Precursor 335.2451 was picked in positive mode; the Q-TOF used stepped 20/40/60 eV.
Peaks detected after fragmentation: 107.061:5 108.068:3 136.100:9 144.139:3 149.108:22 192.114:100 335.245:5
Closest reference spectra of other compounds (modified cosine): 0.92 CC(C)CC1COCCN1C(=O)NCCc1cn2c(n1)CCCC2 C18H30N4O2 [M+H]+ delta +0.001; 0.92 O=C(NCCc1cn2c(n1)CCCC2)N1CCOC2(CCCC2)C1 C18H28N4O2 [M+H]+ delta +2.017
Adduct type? [M+H]+
Neutral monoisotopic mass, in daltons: 334.2369
What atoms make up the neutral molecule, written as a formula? C18H30N4O2
Report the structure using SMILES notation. CCOCC1CCCN(C(=O)NCCc2cn3c(n2)CCCC3)C1
